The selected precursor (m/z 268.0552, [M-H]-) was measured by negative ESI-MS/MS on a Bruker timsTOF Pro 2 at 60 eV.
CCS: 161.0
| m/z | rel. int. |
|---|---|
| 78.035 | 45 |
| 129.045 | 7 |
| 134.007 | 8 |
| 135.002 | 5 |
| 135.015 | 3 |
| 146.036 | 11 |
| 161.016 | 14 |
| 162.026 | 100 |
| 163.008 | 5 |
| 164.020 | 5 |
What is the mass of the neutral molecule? 269.0623
Which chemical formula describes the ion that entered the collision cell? C14H10N3OS-
What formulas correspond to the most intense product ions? 162.026 C8H6N2S-; 161.016 C8H5N2S-; 78.035 C5H4N-
What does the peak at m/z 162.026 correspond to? C8H6N2S-
Proposed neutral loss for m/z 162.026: C6H4NO
Predicted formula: C14H11N3OS
What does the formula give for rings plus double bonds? 11
Which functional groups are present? amide, benzene ring, pyridine, thiazole
Structural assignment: Cc1ccc2nc(NC(=O)c3ccncc3)sc2c1
